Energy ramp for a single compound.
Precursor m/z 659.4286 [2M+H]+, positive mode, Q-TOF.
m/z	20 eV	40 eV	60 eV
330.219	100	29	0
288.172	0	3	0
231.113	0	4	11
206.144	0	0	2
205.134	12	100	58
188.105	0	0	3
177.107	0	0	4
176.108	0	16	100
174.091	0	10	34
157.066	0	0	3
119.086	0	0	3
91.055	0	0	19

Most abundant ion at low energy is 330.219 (C19H28N3O2+); at high energy it is 176.108 (C11H14NO+).
- Chemical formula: C19H27N3O2
- Which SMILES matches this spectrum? C=CCC(CC)NC(=O)NCC1CC(=O)N(C)C1c1ccccc1
